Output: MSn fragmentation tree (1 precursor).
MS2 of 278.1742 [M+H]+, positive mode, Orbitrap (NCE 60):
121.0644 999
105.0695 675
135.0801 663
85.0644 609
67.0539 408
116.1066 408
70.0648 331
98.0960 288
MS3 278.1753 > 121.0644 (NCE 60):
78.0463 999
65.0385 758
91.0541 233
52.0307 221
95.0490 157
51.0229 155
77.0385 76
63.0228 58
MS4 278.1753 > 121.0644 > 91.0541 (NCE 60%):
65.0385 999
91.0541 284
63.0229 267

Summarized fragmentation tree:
C16H24NO3+ -(C8H15NO2)-> C8H9O+ -(CH2O)-> C7H7+
1. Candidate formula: C16H23NO3
2. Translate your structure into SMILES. c1c(CCC(=O)N(C)CC2CCCO2)cccc1OC
